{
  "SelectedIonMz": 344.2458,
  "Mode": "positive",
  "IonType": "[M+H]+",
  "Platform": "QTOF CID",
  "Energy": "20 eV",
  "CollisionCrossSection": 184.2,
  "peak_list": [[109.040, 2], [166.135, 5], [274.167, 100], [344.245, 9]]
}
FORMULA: C19H29N5O
FRAGMENTS: 274.167 C14H20N5O+; 166.135 C9H16N3+
SMILES: CCC(CC)n1nc(C)cc1C(=O)N1CCC(Cc2cnn(C)c2)C1
